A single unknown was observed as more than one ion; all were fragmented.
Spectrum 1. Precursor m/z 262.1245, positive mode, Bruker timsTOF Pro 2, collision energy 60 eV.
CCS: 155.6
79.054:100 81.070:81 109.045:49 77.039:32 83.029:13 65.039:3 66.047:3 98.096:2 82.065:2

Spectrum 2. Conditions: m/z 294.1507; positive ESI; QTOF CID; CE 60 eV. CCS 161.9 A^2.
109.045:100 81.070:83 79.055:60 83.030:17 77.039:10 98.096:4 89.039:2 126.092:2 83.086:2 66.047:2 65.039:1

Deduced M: 293.1434 from 262.1245 as [M+H-CH3OH]+; 293.1434 from 294.1507 as [M+H]+.
Top-ranked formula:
C16H20FNO3
Which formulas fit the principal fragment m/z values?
from the [M+H-CH3OH]+ precursor, 109.045 C7H6F+; 81.070 C6H9+; 79.054 C6H7+; 77.039 C6H5+; 65.039 C5H5+
Structure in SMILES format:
COC(=O)C1CCCCC1NC(=O)Cc1ccccc1F
Q: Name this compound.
methyl 2-[2-(2-fluorophenyl)acetamido]cyclohexane-1-carboxylate
